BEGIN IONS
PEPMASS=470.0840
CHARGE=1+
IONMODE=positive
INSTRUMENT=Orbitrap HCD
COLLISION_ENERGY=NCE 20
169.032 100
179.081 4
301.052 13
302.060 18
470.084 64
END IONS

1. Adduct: [M+H]+
2. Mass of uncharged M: 469.0766
3. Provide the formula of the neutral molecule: C22H19N3O5S2
4. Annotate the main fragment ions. 179.081 C9H11N2O2+, 169.032 C8H9O2S+
5. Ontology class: Benzimidazoles
6. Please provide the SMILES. c1(OCc2ccccc2S(C)(=O)=O)cc(-n2cnc3cc(OC)c(OC)cc32)sc1C#N
